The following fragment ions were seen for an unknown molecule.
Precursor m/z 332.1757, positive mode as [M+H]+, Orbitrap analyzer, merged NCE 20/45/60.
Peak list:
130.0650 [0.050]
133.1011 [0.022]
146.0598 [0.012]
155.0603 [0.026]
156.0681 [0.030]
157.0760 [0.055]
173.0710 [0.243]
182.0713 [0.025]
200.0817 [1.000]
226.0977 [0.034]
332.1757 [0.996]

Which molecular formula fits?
C21H21N3O
Ring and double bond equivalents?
13
What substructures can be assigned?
amide; benzene ring; pyridine
Structure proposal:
Cc1ccc(C(C)NC(=O)c2ccc(-c3cccnc3)nc2)c(C)c1
